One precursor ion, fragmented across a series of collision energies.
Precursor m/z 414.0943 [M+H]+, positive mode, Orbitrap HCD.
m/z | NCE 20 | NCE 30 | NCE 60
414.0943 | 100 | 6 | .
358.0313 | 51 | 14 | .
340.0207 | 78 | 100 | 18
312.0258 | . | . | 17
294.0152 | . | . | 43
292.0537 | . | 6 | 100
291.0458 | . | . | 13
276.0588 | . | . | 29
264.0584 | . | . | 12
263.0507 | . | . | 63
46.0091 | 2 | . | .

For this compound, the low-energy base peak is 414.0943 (C20H20N3O3S2+) and the high-energy base peak is 292.0537 (C16H10N3OS+).
- Which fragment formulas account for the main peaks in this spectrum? 358.0313 C16H12N3O3S2+; 340.0207 C16H10N3O2S2+; 312.0258 C15H10N3OS2+; 294.0152 C15H8N3S2+; 292.0537 C16H10N3OS+; 276.0588 C16H10N3S+; 264.0584 C15H10N3S+
- Formula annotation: C20H19N3O3S2
- Best-matching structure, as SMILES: CC(C)(C)S(=O)(=O)c1cc2c(Nc3ccc4scnc4c3)ccnc2cc1O
